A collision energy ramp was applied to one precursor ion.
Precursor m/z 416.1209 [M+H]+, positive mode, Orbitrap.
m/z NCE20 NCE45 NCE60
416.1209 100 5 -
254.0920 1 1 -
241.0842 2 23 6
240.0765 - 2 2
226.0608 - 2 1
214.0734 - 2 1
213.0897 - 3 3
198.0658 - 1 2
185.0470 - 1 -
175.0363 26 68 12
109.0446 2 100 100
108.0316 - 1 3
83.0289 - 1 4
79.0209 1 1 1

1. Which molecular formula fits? C21H16F3N3O3
2. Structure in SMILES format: COc1cccc(-c2cc3c(=O)n(Cc4ccccc4OC(F)(F)F)ccn3n2)c1
